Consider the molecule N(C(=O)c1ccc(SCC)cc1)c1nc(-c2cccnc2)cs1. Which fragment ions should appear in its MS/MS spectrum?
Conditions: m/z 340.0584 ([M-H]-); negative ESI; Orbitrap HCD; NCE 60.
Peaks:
70.9829 = 3
174.0123 = 5
175.0199 = 100
176.0040 = 7
205.0431 = 6
